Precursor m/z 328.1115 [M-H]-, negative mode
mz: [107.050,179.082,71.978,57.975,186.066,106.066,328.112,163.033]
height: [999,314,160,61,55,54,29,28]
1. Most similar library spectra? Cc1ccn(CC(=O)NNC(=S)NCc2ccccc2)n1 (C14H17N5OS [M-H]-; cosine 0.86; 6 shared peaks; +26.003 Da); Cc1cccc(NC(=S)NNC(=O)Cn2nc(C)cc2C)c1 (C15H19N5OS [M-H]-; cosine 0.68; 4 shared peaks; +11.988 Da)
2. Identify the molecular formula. C17H19N3O2S
3. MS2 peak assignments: 179.082 C9H11N2O2-, 107.050 C7H7O-, 106.066 C7H8N-, 71.978 CN2S-, 57.975 CNS-
4. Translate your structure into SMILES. Cc1cccc(OCC(=O)NNC(=S)NCc2ccccc2)c1
5. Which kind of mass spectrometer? Orbitrap ID-X
6. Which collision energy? NCE 30
